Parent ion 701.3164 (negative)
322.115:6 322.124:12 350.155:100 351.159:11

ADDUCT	[2M-H]-
NEUTRAL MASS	351.1617
FORMULA	C17H25N3O3S
PRECURSOR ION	C34H49N6O6S2-
RDBE	7
INSTRUMENT	Bruker timsTOF Pro 2
COLLISION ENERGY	60 eV
CCS	266.9
